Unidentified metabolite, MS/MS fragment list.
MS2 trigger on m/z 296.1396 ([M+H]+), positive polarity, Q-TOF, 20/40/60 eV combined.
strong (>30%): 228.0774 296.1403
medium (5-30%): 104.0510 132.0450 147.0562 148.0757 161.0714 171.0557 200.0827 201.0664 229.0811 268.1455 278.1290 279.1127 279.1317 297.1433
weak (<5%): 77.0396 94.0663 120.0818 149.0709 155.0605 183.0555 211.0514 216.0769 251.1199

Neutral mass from [M+H]+: 296.1396 - 1.0073 = 295.1323 Da.
24 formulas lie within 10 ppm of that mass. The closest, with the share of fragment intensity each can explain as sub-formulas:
C8H19FN7O2P +0.5 ppm, 80%
C17H17N3O2 +0.8 ppm, 89%
C15H22NO3P -4.8 ppm, 86%
C16H22ClNO2 -5.4 ppm, 86%
C10H14FN9O +6.1 ppm, 89%
Equal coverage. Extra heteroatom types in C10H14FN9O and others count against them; C17H17N3O2 stands (+0.8 ppm, RDBE 11).
What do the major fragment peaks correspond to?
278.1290 C17H16N3O+, loss of water (H2O)
228.0774 C12H10N3O2+, loss of C5H8
200.0827 C11H10N3O+, loss of C6H8O
148.0757 C9H10NO+, loss of C8H8N2O
132.0450 C8H6NO+, loss of C9H12N2O
The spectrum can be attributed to 1-cyano-N-(2-oxo-2,3-dihydro-1H-indol-5-yl)spiro[2.4]heptane-1-carboxamide, C17H17N3O2, N#CC1(C(=O)Nc2ccc3c(c2)CC(=O)N3)CC12CCCC2.
